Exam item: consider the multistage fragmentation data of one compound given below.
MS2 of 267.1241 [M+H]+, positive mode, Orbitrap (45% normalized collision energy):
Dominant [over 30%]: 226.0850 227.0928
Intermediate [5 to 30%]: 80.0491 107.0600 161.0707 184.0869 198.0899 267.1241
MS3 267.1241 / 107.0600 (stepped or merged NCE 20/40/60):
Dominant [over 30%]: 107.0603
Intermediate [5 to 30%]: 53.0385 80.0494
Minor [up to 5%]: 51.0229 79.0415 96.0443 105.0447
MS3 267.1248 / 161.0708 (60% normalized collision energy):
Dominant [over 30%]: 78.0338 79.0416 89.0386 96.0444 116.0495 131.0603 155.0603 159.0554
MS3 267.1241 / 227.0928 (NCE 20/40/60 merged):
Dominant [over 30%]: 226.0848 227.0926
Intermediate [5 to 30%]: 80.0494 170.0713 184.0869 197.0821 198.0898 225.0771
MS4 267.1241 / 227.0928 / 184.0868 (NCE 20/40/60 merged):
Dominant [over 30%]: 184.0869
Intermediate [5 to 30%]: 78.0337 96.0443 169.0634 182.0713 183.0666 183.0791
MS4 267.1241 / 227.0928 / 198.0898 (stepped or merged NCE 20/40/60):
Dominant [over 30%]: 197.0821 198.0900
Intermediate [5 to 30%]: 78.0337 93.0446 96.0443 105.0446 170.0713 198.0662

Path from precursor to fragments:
C15H15N4O+, minus C9H8N2O gives C6H7N2+
C15H15N4O+, minus C6H6N2 gives C9H9N2O+
C15H15N4O+, minus C3H4 gives C12H11N4O+, minus CHNO gives C11H10N3+
C15H15N4O+, minus C3H4 gives C12H11N4O+, minus CHO gives C11H10N4+
{"formula": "C15H14N4O", "class": "Organonitrogen compounds / Amines", "np_class": "Alkaloids > Nicotinic acid alkaloids > Pyridine alkaloids", "name": "2-cyclopropyl-7-methyl-2,4,9,15-tetrazatricyclo[9.4.0.03,8]pentadeca-1(15),3(8),4,6,9,11,13-heptaen-10-ol", "smiles": "Cc1ccnc2c1NC(=O)c1cccnc1N2C1CC1", "reported_from": "Stachybotrys chartarum, Corynandra viscosa"}
